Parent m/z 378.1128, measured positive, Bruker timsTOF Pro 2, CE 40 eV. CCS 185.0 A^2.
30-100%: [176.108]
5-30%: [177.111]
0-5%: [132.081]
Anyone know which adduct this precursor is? [M+H]+. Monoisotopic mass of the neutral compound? 377.1045. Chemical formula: C17H19N3O5S. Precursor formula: C17H20N3O5S+. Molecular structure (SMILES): Oc1cccnc1C(=O)NCc1ccc(S(=O)(=O)N2CCOCC2)cc1.
